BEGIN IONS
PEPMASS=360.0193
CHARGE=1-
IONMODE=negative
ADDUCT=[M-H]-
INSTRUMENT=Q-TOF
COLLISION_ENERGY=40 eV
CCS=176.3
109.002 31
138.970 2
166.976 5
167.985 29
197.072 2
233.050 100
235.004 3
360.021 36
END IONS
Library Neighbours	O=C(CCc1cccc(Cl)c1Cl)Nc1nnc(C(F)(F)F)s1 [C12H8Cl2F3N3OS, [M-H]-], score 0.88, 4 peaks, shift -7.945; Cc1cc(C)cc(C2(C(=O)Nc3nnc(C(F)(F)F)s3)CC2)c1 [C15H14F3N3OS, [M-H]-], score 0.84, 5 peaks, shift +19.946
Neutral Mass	361.0263
Formula	C14H11ClF3N3OS
Name	1-[(2-chlorophenyl)methyl]-N-[5-(trifluoromethyl)-1,3,4-thiadiazol-2-yl]cyclopropane-1-carboxamide
Smiles	c1(C(F)(F)F)nnc(NC(=O)C2(Cc3ccccc3Cl)CC2)s1
